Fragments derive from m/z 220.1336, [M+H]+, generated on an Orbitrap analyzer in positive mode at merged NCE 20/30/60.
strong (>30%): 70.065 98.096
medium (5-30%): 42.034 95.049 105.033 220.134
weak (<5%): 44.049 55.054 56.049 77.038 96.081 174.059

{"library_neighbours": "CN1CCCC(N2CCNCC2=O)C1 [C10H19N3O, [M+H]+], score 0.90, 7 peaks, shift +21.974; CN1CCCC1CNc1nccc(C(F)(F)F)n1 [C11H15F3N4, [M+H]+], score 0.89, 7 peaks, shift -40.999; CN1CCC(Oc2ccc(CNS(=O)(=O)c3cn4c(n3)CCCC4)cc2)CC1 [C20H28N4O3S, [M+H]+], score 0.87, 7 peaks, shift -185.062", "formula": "C13H17NO2", "precursor_ion": "C13H18NO2+", "fragments": "105.033 C7H5O+; 98.096 C6H12N+; 70.065 C4H8N+", "groups": "ester; tertiary amine; benzene ring; pyrrolidine", "name": "(S)-UFR2709", "smiles": "CN1CCCC1COC(=O)c1ccccc1"}
